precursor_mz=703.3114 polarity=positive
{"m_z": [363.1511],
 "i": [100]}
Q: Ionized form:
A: [2M+Na]+
Q: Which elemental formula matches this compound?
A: C20H24N2OS
Q: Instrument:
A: Bruker timsTOF Pro 2
Q: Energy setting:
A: 20/40/60 eV combined
Q: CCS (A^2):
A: 272.0
